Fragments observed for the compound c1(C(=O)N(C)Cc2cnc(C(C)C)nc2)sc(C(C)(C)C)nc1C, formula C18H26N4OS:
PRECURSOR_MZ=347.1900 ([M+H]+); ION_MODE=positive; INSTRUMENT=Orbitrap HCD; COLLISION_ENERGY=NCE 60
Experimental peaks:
              Ion m/z  Relative intensity %                 label
-----------------------------------------------------------------
              57.0699                     9                 C4H9+
              68.0494                    20
              70.9950                    23
              98.0059                   100               C4H4NS+
             110.0964                    13
             137.1075                    10              C8H13N2+
             154.0685                    75              C8H12NS+
             182.0635                    85             C9H12NOS+
